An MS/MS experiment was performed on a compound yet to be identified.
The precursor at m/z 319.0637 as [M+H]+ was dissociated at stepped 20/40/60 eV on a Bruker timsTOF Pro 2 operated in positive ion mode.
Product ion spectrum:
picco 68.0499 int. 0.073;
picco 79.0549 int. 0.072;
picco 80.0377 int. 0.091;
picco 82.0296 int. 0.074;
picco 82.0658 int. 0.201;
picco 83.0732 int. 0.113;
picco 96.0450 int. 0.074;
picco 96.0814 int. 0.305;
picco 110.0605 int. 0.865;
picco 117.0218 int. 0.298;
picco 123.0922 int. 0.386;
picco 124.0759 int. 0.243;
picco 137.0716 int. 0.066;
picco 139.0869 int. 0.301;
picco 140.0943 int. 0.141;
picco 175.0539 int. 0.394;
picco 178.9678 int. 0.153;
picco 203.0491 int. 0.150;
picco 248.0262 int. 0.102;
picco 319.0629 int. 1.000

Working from [M+H]+: M = 319.0637 - 1.0073 = 318.0564 Da.
81 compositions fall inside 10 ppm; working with C11H15ClN4O3S (+3.4 ppm; RDBE 6).
Interpreting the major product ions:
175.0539 C6H11N2O2S+, loss of C5H5ClN2O
139.0869 C7H11N2O+, loss of C4H5ClN2O2S
123.0922 C7H11N2+, loss of C4H5ClN2O3S
110.0605 C6H8NO+, loss of C5H8ClN3O2S
96.0814 C6H10N+, loss of C5H6ClN3O3S
Substructure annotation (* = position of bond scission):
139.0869 *N1CCCC2C(=O)NCC21
110.0605 *CCC1C(=O)NCC1*
ID: Cn1ncc(Cl)c1S(=O)(=O)N1CCCC2C(=O)NCC21  FORMULA: C11H15ClN4O3S
